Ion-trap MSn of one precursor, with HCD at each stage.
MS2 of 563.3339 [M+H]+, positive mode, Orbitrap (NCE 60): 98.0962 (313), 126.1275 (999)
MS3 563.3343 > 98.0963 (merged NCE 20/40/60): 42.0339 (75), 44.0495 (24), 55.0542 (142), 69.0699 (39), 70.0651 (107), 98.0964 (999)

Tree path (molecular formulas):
C31H43N6O4+ -(C25H31N5O4)-> C6H12N+
Question: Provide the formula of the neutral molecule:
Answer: C31H42N6O4
Question: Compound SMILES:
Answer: COc1cc2c(N3CCN(C(=O)Nc4ccc(OC(C)C)cc4)CC3)ncnc2cc1OCCCN1CCCCC1
Question: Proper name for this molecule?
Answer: Tandutinib
